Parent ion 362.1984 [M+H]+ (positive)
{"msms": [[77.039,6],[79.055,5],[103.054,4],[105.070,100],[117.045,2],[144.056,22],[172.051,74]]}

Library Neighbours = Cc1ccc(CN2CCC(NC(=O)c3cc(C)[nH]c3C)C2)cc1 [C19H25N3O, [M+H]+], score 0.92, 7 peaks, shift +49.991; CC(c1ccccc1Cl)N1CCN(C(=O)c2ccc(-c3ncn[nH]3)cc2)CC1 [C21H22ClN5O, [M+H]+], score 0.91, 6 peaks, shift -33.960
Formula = C21H23N5O
Precursor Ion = C21H24N5O+
Fragments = 172.051 C9H6N3O+; 144.056 C8H6N3+; 105.070 C8H9+
Diagnostic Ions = 77.039 = phenyl
Smiles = Cc1ccccc1CN1CCN(C(=O)c2ccc(-c3ncn[nH]3)cc2)CC1
Instrument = Bruker timsTOF Pro 2
Collision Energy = 40 eV
Ccs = 197.7
